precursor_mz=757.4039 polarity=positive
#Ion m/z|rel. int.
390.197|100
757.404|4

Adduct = [2M+Na]+
Formula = C19H27F2N3O2
Instrument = Bruker timsTOF Pro 2
Collision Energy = 20 eV
Ccs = 282.6
